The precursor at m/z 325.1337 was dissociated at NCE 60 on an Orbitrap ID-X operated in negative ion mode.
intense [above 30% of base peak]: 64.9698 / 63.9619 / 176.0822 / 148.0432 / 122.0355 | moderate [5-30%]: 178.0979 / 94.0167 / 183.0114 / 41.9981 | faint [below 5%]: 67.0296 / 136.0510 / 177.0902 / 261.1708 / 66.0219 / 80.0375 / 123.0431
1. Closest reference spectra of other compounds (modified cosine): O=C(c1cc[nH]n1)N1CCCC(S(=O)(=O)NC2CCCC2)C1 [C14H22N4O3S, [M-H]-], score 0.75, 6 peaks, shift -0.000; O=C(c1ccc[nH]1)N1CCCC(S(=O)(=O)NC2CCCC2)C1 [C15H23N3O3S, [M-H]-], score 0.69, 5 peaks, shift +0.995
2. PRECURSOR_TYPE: [M-H]-
3. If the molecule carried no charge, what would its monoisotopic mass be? 326.1413
4. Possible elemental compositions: C14H22N4O3S (-0.9 ppm), C15H15FN8 (+1.9 ppm), C11H20F2N4O5 (+2.5 ppm), C22H18N2O (-2.9 ppm), C16H23ClF4 (-4.5 ppm); 20 CHNOPSFCl formulas within 5 ppm
5. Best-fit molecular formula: C14H22N4O3S
6. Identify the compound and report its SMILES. O=C(c1cn[nH]c1)N1CCC(S(=O)(=O)N2CCCCC2)CC1
